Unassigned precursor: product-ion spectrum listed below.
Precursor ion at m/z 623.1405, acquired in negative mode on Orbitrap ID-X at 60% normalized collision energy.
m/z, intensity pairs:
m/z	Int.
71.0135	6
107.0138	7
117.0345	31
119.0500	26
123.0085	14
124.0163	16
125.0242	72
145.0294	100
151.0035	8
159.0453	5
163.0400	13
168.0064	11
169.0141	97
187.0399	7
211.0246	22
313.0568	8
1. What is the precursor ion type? [M-H]-
2. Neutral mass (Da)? 624.1479
3. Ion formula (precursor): C31H27O14-
4. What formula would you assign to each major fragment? 169.0141 C7H5O5-; 145.0294 C9H5O2-; 125.0242 C6H5O3-
5. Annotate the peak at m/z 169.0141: C7H5O5-
6. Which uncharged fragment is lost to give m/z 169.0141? C24H22O9
7. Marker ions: 169.0141 = gallate; 163.0400 = coumarate
8. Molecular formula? C31H28O14
9. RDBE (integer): 18
10. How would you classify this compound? Phenylpropanoids and polyketides / Tannins
11. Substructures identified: ester, phenol, alcohol, glycoside, benzene ring
12. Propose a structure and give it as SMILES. c1cc(O)ccc1C=CC(=O)OCC1OC(OC(=O)c2cc(O)c(O)c(O)c2)C(OC(=O)C=Cc2ccc(O)cc2)C(O)C1O
